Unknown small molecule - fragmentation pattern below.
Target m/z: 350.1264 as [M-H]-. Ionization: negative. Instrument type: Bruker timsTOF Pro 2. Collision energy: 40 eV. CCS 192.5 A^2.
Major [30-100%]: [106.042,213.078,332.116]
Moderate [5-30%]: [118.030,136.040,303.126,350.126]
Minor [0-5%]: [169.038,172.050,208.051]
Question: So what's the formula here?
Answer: C18H17N5O3
Question: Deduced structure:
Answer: Cc1cc(C)n(-c2ccc(NC(=O)c3ccc(C)c([N+](=O)[O-])c3)cn2)n1
